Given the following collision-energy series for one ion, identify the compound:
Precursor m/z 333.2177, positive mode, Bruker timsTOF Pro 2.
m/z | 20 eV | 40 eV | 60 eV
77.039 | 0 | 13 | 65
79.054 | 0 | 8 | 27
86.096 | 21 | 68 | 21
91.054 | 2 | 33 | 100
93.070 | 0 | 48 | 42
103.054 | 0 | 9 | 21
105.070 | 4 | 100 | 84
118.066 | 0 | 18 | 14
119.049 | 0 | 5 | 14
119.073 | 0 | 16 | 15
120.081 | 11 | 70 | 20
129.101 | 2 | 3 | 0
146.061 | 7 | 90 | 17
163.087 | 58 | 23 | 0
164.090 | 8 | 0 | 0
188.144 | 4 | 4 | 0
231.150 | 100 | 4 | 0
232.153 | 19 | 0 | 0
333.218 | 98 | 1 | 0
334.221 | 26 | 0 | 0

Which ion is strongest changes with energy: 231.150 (C14H19N2O+) at the low end, 91.054 (C7H7+) at the high end.
- which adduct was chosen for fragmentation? [M+H]+
- Can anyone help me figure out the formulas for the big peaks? 231.150 C14H19N2O+, 163.087 C9H11N2O+, 146.061 C9H8NO+, 120.081 C8H10N+, 119.073 C8H9N+, 119.049 C8H7O+, 118.066 C8H8N+, 105.070 C8H9+
- Give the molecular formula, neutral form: C19H28N2O3
- Deduced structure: O(Cc1ccc(CNC(=O)NC(C)C2CC2)cc1)C1CCOCC1
